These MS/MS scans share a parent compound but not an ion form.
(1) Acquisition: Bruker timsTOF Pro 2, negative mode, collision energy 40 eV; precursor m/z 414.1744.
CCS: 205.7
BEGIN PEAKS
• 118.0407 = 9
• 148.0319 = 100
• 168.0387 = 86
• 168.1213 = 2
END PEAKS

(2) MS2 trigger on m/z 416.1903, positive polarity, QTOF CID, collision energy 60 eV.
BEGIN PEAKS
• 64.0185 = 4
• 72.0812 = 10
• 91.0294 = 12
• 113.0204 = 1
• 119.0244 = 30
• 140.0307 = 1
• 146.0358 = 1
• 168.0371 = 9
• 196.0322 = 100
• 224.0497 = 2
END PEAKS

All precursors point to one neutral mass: 415.1817 from 414.1744 as [M-H]-; 415.1830 from 416.1903 as [M+H]+.
Based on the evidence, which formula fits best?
C21H23F2N5O2
Fragment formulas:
from the [M-H]- precursor, 168.0387 C7H4F2N3-; 148.0319 C7H3FN3-; 118.0407 C6H4N3-
Structural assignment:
COc1cccc(C(CNC(=O)c2ccc3nnc(C(F)F)n3c2)N2CCCC2)c1
